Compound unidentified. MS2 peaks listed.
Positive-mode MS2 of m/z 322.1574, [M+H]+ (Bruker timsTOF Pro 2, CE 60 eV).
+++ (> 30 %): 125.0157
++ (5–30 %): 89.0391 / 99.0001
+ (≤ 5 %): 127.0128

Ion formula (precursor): C18H25ClNO2+. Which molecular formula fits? C18H24ClNO2. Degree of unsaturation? 7. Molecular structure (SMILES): O=C(O)CCCN(Cc1ccc(Cl)cc1)CC1CC2CC2C1. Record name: 4-[({bicyclo[3.1.0]hexan-3-yl}methyl)[(4-chlorophenyl)methyl]amino]butanoic acid.
